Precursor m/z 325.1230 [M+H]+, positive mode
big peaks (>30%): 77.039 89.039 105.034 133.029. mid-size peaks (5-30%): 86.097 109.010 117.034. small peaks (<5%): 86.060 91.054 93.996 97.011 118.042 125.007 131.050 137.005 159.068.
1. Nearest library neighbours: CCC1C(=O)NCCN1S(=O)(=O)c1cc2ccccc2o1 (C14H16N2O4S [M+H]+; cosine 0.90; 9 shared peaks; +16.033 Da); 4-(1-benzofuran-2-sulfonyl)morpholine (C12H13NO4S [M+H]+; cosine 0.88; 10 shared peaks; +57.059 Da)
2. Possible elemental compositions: C12H19ClF2N4O2 (-2.3 ppm), C15H20N2O4S (+4.2 ppm), C12H21F5O2S (-7.8 ppm); 58 CHNOPSFCl formulas within 10 ppm
3. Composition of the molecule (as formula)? C15H20N2O4S
4. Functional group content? amide, sulfonamide, benzene ring, furan
5. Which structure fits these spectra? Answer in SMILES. CNC(=O)C(CC(C)C)NS(=O)(=O)c1cc2ccccc2o1
6. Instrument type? Bruker timsTOF Pro 2
7. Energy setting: 60 eV
